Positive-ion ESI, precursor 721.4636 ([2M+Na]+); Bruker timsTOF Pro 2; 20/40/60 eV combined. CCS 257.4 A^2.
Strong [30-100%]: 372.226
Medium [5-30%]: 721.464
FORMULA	C19H31N3O3
RDBE	6
